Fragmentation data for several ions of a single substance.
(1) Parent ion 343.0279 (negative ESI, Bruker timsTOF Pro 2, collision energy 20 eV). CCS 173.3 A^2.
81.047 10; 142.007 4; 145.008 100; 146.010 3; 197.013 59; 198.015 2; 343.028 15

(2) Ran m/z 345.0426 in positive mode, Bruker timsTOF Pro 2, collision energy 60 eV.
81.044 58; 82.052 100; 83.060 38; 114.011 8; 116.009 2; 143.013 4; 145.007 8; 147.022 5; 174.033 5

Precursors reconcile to 344.0352 from 343.0279 as [M-H]-; 344.0353 from 345.0426 as [M+H]+.
Q: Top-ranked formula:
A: C12H13ClN4O4S
Q: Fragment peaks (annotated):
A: from the [M+H]+ precursor, 145.007 C4H5N2O2S+; 114.011 C5H5ClN+; 83.060 C4H7N2+; 82.052 C4H6N2+; 81.044 C4H5N2+
Q: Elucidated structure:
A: c1(O)cc(Cl)ccc1NC(=O)CNS(=O)(=O)c1cn(C)cn1
Q: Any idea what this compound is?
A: N-(4-chloro-2-hydroxyphenyl)-2-(1-methyl-1H-imidazole-4-sulfonamido)acetamide
